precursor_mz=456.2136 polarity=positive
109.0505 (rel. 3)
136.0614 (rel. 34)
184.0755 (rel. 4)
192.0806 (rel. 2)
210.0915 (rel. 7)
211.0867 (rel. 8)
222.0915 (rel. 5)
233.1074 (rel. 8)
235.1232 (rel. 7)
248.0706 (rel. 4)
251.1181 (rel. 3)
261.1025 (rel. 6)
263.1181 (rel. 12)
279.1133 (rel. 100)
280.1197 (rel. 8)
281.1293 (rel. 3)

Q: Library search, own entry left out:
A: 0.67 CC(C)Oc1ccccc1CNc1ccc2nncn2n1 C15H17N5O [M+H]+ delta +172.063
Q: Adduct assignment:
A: [M+H]+
Q: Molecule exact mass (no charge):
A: 455.2070
Q: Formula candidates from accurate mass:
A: C25H25N7O2 (-1.4 ppm), C16H33F4N3O5S (-3.0 ppm), C15H34N7O5PS (-3.6 ppm); 79 CHNOPSFCl formulas within 5 ppm
Q: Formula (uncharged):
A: C25H25N7O2
Q: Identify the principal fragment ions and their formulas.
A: 279.1133 C17H15N2O2+; 263.1181 C17H15N2O+; 235.1232 C16H15N2+; 233.1074 C16H13N2+; 136.0614 C5H6N5+
Q: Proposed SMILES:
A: CC(Nc1ncnc(N)c1C#N)c1cc2cccc(-c3ccc(=O)n(C)c3)c2c(=O)n1C(C)C
Q: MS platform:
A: Orbitrap ID-X
Q: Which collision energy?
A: 60% (normalized)
